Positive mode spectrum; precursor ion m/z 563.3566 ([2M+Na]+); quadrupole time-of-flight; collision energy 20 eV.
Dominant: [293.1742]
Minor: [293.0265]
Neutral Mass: 270.1844
Formula: C16H22N4
Fragments: 293.1742 C16H22N4Na+
